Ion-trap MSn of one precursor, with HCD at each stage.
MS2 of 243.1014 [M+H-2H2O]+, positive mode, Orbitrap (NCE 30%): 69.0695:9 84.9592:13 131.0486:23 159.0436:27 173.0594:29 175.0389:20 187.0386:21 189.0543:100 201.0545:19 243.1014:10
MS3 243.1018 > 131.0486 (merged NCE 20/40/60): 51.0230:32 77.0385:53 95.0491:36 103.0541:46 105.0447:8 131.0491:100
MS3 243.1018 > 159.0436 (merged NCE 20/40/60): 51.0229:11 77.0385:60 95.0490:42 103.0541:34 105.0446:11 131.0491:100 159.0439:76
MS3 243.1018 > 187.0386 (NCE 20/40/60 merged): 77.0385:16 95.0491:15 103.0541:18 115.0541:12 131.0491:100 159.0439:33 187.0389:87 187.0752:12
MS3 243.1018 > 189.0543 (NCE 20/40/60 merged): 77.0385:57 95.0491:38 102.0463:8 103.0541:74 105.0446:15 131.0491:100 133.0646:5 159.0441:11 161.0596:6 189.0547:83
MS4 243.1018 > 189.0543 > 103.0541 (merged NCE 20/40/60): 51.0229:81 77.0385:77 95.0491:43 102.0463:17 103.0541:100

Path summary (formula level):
C15H15O3+ -(C6H8O2)-> C9H7O+
C15H15O3+ -(C5H8O)-> C10H7O2+
C15H15O3+ -(C4H8)-> C11H7O3+
C15H15O3+ -(C4H6)-> C11H9O3+ -(C3H2O3)-> C8H7+
formula	C15H18O5
smiles	COc1ccc2ccc(=O)oc2c1CC(O)C(C)(C)O
name	Meranzin
